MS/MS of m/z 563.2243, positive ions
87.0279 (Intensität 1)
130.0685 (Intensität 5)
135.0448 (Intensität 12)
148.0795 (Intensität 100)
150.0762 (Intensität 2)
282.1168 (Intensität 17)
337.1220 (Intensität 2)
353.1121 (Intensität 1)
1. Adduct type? [2M+H]+
2. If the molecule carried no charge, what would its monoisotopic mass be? 281.1086
3. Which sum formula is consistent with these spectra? C14H19NO3S
4. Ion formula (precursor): C28H39N2O6S2+
5. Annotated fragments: 282.1168 C14H20NO3S+, 148.0795 C6H14NOS+, 135.0448 C8H7O2+
6. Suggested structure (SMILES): Cc1ccc(O)c(C(=O)N2CCS(=O)CCC2C)c1
7. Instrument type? Bruker timsTOF Pro 2
8. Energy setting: 40 eV
9. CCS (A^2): 221.8
